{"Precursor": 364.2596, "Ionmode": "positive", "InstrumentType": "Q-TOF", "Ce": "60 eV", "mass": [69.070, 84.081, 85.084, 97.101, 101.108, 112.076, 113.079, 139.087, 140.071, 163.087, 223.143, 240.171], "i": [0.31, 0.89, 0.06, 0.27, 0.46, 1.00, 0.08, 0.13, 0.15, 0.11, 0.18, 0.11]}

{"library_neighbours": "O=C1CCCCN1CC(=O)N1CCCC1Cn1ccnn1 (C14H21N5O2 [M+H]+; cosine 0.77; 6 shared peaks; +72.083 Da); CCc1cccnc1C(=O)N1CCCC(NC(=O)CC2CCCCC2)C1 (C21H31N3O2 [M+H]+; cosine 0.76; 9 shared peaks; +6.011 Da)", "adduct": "[M+H]+", "candidate_formulas": "C20H33N3O3 (+0.4 ppm), C20H36ClF2N (+5.2 ppm), C20H33F4N (-7.1 ppm), C16H29N9O (+7.8 ppm); 17 CHNOPSFCl formulas within 10 ppm", "formula": "C20H33N3O3", "fragments": "223.143 C12H19N2O2+; 140.071 C7H10NO2+; 139.087 C7H11N2O+; 112.076 C6H10NO+; 101.108 C5H13N2+; 97.101 C7H13+; 84.081 C5H10N+; 69.070 C5H9+", "smiles": "CC1CN(C(=O)C2CCNC(=O)CC2)CC1NC(=O)CC1CCCCC1"}
